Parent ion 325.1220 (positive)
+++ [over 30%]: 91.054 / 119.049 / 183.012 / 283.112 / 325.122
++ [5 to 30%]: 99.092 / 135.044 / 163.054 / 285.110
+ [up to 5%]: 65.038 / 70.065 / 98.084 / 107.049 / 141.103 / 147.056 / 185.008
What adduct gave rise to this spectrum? [M+H]+
Which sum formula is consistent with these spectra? C15H20N2O4S
Putative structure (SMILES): CC(=O)N1CCCN(S(=O)(=O)c2ccc3c(c2)CCO3)CC1
Instrument: Bruker timsTOF Pro 2
CE: 20/40/60 eV combined
Collision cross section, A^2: 171.9
